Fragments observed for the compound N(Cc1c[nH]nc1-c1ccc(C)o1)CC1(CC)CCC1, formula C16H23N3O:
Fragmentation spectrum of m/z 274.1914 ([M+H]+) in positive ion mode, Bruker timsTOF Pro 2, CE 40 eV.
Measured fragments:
High (above 30% of base peak): 161.072 [C9H9N2O+],133.077 [C8H9N2+],106.066
Mid (5-30%): 134.061,132.069 [C8H8N2+],132.046 [C8H6NO+],119.061 [C7H7N2+],118.053 [C7H6N2+],116.050,79.055 [C6H7+],77.039 [C6H5+]
Low (below 5%): 143.061 [C9H7N2+]
CCS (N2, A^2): 165.6
